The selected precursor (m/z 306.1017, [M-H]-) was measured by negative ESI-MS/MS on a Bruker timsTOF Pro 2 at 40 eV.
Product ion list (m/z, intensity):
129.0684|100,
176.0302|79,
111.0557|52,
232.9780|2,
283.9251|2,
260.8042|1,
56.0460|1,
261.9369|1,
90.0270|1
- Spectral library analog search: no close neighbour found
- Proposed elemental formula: C15H18ClN3O2
- What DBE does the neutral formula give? 8
- Substructure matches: amide, alcohol, secondary amine, benzene ring, indole, pyrrolidine, aryl chloride
- Structure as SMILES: O=C(NCCc1c[nH]c2ccc(Cl)cc12)C1CC(O)CN1
